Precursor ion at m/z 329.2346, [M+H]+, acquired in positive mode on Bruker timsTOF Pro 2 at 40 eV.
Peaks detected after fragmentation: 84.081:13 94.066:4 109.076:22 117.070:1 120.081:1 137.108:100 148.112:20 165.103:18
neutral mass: 328.2263
formula: C19H28N4O
rdbe: 8
name: 2-(1-ethyl-3,5-dimethyl-1H-pyrazol-4-yl)-1-[2-(1-methyl-1H-pyrrol-2-yl)piperidin-1-yl]ethan-1-one
smiles: CCn1nc(C)c(CC(=O)N2CCCCC2c2cccn2C)c1C
